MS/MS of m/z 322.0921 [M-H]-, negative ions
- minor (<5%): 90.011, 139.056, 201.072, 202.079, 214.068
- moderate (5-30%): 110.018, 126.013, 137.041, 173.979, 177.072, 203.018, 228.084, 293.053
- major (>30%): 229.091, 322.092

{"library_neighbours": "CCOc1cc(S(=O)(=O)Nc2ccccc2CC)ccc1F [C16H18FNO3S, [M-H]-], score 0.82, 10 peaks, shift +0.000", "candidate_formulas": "C16H18FNO3S (+0.7 ppm), C16H15F2NO4 (+7.6 ppm), C10H17N3O9 (+9.0 ppm), C10H18ClF4N3O2 (-9.3 ppm); 53 CHNOPSFCl formulas within 10 ppm", "formula": "C16H18FNO3S", "fragments": "293.053 C14H12FNO3S-, 173.979 C6H3FO3S-, 110.018 C6H3FO-", "rdbe": "8", "smiles": "CCOc1cc(S(=O)(=O)Nc2ccc(C)cc2C)ccc1F", "instrument": "Bruker timsTOF Pro 2", "collision_energy": "20/40/60 eV combined", "ccs": "176.6"}
